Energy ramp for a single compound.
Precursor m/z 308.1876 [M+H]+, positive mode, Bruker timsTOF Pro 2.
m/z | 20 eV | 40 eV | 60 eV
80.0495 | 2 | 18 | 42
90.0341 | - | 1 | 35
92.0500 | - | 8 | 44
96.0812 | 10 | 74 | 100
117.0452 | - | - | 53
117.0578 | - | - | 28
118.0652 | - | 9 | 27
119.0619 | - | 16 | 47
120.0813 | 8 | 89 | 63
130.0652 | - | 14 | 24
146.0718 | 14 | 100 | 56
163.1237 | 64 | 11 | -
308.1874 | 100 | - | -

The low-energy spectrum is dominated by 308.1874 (C18H22N5+), the high-energy spectrum by 96.0812 (C6H10N+).
Q: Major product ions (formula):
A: 163.1237 C10H15N2+; 146.0718 C8H8N3+; 130.0652 C9H8N+; 120.0813 C8H10N+; 119.0619 C7H7N2+; 118.0652 C8H8N+; 117.0578 C8H7N+; 117.0452 C7H5N2+
Q: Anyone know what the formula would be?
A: C18H21N5
Q: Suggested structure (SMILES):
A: Cc1ccc(C#N)c(NCC2CCN(C)C2c2cccnc2)n1
